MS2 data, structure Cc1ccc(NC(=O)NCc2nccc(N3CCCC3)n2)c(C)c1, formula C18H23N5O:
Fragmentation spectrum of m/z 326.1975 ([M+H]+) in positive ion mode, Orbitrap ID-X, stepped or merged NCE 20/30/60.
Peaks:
strong (>30%): 179.1290 205.1084
medium (5-30%): 70.0648 93.0444 148.0867 150.1022 162.1023 326.1959
